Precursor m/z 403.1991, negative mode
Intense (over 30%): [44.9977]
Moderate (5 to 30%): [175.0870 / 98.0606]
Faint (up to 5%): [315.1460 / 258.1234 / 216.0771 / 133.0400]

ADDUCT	[M+HCOO]-
NEUTRAL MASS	358.2005
FORMULA	C19H26N4O3
FRAGMENTS	315.1460 C16H19N4O3-; 175.0870 C10H11N2O-; 98.0606 C5H8NO-
SMILES	CC(CNC(=O)c1ccc2c(c1)NC(=O)CCN2C)N1CCCCC1=O
INSTRUMENT	Orbitrap ID-X
COLLISION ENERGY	60% (normalized)
